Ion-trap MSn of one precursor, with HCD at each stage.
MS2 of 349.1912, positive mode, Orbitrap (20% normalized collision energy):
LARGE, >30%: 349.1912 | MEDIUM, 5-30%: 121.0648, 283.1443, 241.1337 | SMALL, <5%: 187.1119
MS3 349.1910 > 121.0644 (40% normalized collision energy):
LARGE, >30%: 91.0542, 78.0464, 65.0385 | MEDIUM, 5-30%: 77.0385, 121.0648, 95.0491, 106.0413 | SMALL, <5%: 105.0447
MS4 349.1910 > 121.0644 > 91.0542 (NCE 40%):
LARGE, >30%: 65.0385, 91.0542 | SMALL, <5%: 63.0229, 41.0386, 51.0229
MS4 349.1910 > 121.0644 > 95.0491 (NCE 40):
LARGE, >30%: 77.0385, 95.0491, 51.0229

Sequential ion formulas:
C22H25N2O2+ -(C14H16N2O)-> C8H9O+ -(CH2O)-> C7H7+
C22H25N2O2+ -(C14H16N2O)-> C8H9O+ -(C2H2)-> C6H7O+
Adduct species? [M+H]+. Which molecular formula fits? C22H24N2O2. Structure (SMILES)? C12CCCC1=Nc1cc(C)c(C)cc1N(Cc1cccc(OC)c1)C2=O.
